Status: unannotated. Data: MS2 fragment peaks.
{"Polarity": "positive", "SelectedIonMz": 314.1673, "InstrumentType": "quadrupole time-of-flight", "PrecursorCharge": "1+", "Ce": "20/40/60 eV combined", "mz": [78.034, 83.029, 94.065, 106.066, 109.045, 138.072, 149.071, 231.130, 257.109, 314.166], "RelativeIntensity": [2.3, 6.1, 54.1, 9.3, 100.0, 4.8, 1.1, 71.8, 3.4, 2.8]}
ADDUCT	[M+H]+
NEUTRAL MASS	313.1590
FORMULA	C18H20FN3O
SMILES	O=C(NC1CC1)N(CCc1ccccn1)Cc1ccc(F)cc1
